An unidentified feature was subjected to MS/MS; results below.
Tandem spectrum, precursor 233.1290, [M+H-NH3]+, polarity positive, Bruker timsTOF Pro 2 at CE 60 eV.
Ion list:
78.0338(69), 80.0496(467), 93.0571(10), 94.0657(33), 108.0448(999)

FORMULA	C13H19N3O2
NAME	2-[N-cyclopentyl-1-(1-methyl-1H-pyrrol-2-yl)formamido]acetamide
SMILES	Cn1cccc1C(=O)N(CC(N)=O)C1CCCC1
